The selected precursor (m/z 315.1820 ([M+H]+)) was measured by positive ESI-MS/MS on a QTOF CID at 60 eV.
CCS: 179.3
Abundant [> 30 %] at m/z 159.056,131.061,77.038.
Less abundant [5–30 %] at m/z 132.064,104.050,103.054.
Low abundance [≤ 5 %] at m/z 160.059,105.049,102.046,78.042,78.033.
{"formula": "C17H22N4O2", "smiles": "Cc1c(C(=O)NC2CCN(C(=O)C(C)C)C2)ccc2[nH]ncc12", "name": "4-methyl-N-[1-(2-methylpropanoyl)pyrrolidin-3-yl]-1H-indazole-5-carboxamide"}
